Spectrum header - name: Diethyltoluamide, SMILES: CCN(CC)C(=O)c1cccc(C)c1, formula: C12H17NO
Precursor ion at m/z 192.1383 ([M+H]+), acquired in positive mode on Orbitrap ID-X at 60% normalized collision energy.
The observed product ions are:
S > 30 % | 91.0541	109.0648	119.0492
M 5–30 % | 44.0131	65.0385	72.0443
W ≤ 5 % | 118.0652
